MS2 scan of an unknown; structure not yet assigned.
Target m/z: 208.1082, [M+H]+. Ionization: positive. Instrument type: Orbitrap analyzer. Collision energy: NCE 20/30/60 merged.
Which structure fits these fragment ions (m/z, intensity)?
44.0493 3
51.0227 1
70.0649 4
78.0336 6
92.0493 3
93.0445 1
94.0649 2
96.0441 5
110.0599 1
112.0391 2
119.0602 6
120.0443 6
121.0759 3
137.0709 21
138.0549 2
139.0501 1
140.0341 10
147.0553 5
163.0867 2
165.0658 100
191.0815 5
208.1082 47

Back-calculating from [M+H]+, 208.1082 - 1.0073 yields a neutral mass of 207.1009 Da.
Got 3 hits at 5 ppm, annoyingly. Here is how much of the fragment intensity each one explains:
C10H13N3O2 +0.7 ppm, 95%
C7H14FN3O3 -4.8 ppm, 4%
C5H14ClN7 +4.8 ppm, 6%
Unlike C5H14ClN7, C10H13N3O2 can explain m/z 119.0602, namely as C7H7N2+.
With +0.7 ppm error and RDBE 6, C10H13N3O2 fits the fragments better than the alternatives.
Annotated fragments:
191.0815 C10H11N2O2+, loss of ammonia (H3N)
165.0658 C8H9N2O2+, loss of C2H5N
147.0553 C8H7N2O+, loss of C2H7NO
137.0709 C7H9N2O+, loss of C3H5NO
119.0602 C7H7N2+, loss of C3H7NO2
96.0441 C5H6NO+, loss of C5H8N2O
78.0336 C5H4N+, loss of C5H10N2O2
70.0649 C4H8N+, loss of C6H6N2O2
44.0493 C2H6N+, loss of C8H8N2O2
Cleavage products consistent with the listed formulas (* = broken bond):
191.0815 *CCN(CC*)c1ccc(C(=O)O)cn1
78.0336 *c1ccc(*)nc1
70.0649 *CCNCC*
Assigned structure O=C(O)c1ccc(N2CCNCC2)nc1; molecular formula C10H13N3O2.
